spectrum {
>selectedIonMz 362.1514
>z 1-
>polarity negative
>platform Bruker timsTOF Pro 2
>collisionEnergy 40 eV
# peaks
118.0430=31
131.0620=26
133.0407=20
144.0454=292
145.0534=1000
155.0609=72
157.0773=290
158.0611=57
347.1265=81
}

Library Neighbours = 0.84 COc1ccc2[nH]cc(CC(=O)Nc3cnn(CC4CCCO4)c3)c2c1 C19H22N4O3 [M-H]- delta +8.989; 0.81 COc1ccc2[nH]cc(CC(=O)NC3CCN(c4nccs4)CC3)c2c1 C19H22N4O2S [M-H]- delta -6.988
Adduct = [M-H]-
Neutral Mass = 363.1583
Formula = C21H21N3O3
Precursor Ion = C21H20N3O3-
Smiles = COc1ccc2[nH]cc(CC(=O)Nc3ccccc3N3CCCC3=O)c2c1
Name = 2-(5-methoxy-1H-indol-3-yl)-N-[2-(2-oxopyrrolidin-1-yl)phenyl]acetamide
